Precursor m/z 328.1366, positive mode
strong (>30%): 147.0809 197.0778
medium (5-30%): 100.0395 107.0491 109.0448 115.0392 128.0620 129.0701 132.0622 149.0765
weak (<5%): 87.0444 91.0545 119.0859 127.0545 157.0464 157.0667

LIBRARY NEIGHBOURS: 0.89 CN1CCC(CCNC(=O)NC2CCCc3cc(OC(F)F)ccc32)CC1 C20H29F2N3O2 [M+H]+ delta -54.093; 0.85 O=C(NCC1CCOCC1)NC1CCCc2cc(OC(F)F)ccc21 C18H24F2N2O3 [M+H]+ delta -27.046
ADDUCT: [M+H]+
NEUTRAL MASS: 327.1282
FORMULA: C16H19F2NO4
FRAGMENTS: 197.0778 C11H11F2O+; 147.0809 C10H11O+; 129.0701 C10H9+; 128.0620 C10H8+; 115.0392 C5H7O3+; 109.0448 C7H6F+; 107.0491 C7H7O+; 100.0395 C4H6NO2+
DIAGNOSTIC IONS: 91.0545 = benzyl/tropylium
SMILES: COC(=O)CCC(=O)NC1CCCc2cc(OC(F)F)ccc21
NAME: methyl 3-{[6-(difluoromethoxy)-1,2,3,4-tetrahydronaphthalen-1-yl]carbamoyl}propanoate
INSTRUMENT: Bruker timsTOF Pro 2
COLLISION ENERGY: stepped 20/40/60 eV
CCS: 178.6
